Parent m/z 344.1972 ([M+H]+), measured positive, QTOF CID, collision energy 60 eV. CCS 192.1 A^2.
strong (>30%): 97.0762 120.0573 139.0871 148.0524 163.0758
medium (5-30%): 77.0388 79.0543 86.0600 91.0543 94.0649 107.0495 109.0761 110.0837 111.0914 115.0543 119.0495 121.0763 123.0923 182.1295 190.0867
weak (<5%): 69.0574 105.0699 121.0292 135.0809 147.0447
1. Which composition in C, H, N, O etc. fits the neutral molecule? C19H25N3O3
2. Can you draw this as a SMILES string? Cc1n[nH]c(C)c1C1COCCN1C(=O)c1ccc(C(C)C)cc1O
